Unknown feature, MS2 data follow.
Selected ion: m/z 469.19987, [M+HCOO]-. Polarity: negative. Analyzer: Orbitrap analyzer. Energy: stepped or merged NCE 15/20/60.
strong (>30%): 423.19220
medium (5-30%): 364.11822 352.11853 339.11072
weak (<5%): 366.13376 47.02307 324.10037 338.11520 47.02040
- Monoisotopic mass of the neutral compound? 424.2012
- Precursor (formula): C26H25N6O3-
- Neutral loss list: CH2O2 (formic acid from the adduct) to 423.19220
- Molecular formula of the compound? C25H24N6O
- Determine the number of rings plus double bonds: 17
- Functional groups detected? phenol; tertiary amine; aniline nitrogen; benzene ring; piperazine; imidazole
- Proposed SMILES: CN1CCN(c2ccc3nc(-c4ccc5nc(-c6cccc(O)c6)[nH]c5c4)[nH]c3c2)CC1
- Substance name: meta-Hoechst
